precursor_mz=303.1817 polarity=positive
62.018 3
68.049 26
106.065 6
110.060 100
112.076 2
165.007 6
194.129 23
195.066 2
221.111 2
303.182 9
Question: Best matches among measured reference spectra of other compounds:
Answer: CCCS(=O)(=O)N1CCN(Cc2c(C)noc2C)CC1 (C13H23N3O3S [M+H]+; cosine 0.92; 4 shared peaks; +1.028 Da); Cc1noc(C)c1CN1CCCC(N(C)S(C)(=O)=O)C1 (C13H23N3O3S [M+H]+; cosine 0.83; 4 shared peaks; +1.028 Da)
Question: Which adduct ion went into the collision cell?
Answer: [M+H]+
Question: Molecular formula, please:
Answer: C16H22N4O2
Question: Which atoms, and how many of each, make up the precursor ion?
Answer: C16H23N4O2+
Question: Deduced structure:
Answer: Cc1noc(C)c1CN1CCCC(c2nc(C3CC3)no2)C1
Question: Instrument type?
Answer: Orbitrap ID-X
Question: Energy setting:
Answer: NCE 30
